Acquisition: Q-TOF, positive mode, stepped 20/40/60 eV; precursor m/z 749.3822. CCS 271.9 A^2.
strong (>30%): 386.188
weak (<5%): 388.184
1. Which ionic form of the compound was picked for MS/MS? [2M+Na]+
2. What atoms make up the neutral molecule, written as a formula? C19H29N3O2S
